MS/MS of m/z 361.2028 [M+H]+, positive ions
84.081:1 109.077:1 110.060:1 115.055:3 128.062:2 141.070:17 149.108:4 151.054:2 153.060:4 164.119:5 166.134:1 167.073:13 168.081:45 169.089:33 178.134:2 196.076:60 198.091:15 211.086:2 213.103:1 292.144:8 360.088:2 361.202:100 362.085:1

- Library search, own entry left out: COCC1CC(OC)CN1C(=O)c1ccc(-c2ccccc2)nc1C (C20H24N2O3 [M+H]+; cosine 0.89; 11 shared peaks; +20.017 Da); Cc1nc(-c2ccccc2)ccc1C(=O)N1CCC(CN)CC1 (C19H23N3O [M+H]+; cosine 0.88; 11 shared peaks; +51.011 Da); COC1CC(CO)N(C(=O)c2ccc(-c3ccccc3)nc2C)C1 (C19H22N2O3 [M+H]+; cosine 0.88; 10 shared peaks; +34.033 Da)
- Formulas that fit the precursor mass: C22H24N4O (+1.4 ppm), C10H27F2N8O2P (-2.1 ppm), C20H29N2O2P (-3.2 ppm); 50 CHNOPSFCl formulas within 10 ppm
- Neutral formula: C22H24N4O
- Which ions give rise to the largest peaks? 196.076 C13H10NO+; 169.089 C12H11N+; 168.081 C12H10N+
- Number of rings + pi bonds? 13
- Structure, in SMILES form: c1(C(=O)N2CCCC2c2c(C)n[nH]c2C)ccc(-c2ccccc2)nc1C
- Which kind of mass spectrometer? Bruker timsTOF Pro 2
- CE: 20/40/60 eV combined
- CCS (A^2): 185.9
